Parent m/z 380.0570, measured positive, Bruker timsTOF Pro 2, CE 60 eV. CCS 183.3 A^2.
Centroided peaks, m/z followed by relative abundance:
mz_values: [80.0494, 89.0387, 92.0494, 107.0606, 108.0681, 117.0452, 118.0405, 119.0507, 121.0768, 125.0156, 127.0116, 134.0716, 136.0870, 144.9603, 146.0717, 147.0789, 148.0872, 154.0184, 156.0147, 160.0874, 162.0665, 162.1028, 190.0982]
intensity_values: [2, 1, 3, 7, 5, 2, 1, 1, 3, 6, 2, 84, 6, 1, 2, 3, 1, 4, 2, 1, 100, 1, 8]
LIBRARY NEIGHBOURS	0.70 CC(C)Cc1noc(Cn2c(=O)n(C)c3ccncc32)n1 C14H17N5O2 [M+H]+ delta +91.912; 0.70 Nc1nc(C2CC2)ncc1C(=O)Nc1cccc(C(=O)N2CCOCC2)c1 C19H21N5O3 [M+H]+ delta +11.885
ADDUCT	[M+H]+
FORMULA	C17H15Cl2N3O3
FRAGMENTS	190.0982 C10H12N3O+, 162.0665 C8H8N3O+, 134.0716 C7H8N3+, 125.0156 C7H6Cl+, 107.0606 C6H7N2+
DIAGNOSTIC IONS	125.0156 = chlorobenzyl
SMILES	Cc1ccnc2c1NC(=O)CN2C(=O)C(C)Oc1cccc(Cl)c1Cl
